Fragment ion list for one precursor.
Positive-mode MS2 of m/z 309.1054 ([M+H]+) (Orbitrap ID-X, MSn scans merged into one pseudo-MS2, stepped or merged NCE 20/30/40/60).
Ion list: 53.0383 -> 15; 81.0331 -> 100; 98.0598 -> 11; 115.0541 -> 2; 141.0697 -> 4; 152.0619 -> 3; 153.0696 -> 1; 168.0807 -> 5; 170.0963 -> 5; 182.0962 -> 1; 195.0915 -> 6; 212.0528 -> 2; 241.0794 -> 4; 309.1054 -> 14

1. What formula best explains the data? C18H16N2OS
2. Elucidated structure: S=C(NCc1ccco1)Nc1ccc(-c2ccccc2)cc1
